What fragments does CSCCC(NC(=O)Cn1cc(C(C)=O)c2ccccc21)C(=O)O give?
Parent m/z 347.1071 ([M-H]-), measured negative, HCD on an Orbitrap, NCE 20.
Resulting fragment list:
x=46.995 y=8 CH3S-, x=128.050 y=2 C9H6N-, x=148.043 y=66 C5H10NO2S-, x=158.060 y=31 C10H8NO-, x=170.060 y=100 C11H8NO-, x=172.075 y=76 C11H10NO-, x=198.054 y=3 C12H8NO2-, x=255.112 y=15 C15H15N2O2-, x=299.102 y=8 C16H15N2O4-, x=303.115 y=22 C16H19N2O2S-, x=347.105 y=88 C17H19N2O4S-
